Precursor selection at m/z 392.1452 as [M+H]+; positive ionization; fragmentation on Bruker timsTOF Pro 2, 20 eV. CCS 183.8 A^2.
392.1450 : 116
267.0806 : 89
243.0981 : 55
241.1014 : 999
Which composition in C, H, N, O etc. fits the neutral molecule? C19H22FN3O3S
Formula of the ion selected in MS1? C19H23FN3O3S+
Major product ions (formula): 267.0806 C12H15N2O3S+
Which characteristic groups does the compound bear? sulfonamide, urea, benzene ring, aryl fluoride
SMILES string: c1ccccc1S(=O)(=O)N1CCCN(C(=O)NCc2ccccc2F)CC1
